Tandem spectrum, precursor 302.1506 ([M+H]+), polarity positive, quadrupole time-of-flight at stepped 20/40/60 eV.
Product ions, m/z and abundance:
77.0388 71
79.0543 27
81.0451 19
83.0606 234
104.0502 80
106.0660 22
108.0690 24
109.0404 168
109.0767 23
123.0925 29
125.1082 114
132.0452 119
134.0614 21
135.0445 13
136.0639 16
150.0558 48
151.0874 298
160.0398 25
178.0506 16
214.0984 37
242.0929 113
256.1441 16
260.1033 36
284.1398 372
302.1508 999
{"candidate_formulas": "C11H22F3N3OS (-0.8 ppm), C16H19N3O3 (+2.3 ppm), C15H24ClNO3 (-3.8 ppm), C11H20ClN7O (+5.1 ppm), C14H16FN7 (-6.0 ppm); 30 CHNOPSFCl formulas within 10 ppm", "formula": "C16H19N3O3", "fragments": "284.1398 C16H18N3O2+; 151.0874 C8H11N2O+; 132.0452 C8H6NO+; 109.0404 C5H5N2O+; 83.0606 C4H7N2+", "groups": "carboxylic acid; amide; benzene ring; pyrazole", "smiles": "c1(NC(=O)c2cc(C(C)C)nn2C)ccc(C)c(C(=O)O)c1"}
